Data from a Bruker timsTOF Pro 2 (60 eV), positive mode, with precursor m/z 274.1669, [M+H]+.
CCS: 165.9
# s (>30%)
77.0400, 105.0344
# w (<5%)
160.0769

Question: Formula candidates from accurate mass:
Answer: C14H19N5O (+2.4 ppm), C8H21F2N5O3 (-5.9 ppm), C11H23N5OS (-9.9 ppm); 10 CHNOPSFCl formulas within 10 ppm
Question: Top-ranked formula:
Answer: C14H19N5O
Question: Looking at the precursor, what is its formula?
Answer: C14H20N5O+
Question: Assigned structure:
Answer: CC(C)Cn1nnc(CN(C)C(=O)c2ccccc2)n1
